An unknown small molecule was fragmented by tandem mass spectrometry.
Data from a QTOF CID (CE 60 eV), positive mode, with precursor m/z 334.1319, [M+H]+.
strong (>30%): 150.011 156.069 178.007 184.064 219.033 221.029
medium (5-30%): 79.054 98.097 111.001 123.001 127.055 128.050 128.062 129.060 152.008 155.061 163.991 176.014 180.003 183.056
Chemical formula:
C17H20ClN3O2
Which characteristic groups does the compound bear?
amide; alcohol; benzene ring; pyrrolidine; pyrazole; aryl chloride
Please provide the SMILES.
Cn1cc(C(=O)N2CCC(CCO)C2)c(-c2ccccc2Cl)n1
